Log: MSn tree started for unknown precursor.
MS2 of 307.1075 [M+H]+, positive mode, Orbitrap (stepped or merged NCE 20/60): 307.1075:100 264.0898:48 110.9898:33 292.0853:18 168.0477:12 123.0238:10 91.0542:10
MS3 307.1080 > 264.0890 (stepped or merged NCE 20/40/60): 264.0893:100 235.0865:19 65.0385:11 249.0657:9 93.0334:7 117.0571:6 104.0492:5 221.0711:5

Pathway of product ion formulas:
C18H15N2O3+ -(C2H3O)-> C16H12N2O2+
Question: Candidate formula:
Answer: C18H14N2O3
Question: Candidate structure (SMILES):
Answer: COc1ccc(-c2nc3c(=O)n(C)c4ccccc4c3o2)cc1
